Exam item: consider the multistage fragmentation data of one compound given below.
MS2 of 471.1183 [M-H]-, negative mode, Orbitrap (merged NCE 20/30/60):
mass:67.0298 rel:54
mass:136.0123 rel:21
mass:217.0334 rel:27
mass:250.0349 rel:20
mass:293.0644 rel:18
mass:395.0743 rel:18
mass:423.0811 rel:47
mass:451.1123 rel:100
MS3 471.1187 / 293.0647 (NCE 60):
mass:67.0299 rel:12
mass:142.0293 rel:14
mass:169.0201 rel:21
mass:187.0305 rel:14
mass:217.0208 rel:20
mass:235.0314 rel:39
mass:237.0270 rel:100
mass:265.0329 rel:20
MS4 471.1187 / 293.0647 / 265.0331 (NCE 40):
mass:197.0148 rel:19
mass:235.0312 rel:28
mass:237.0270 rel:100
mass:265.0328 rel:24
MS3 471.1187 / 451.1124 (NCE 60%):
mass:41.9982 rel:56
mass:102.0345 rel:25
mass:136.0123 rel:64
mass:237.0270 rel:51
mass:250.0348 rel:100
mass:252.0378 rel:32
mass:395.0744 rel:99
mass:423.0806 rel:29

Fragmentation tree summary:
C22H15F4N6O2-, minus FH gives C22H14F3N6O2-
formula: C22H16F4N6O2
smiles: O=C(c1cc(Cc2n[nH]c(=O)c3ccccc23)ccc1F)N1CCn2nc(C(F)(F)F)nc2C1
name: Fluzoparib
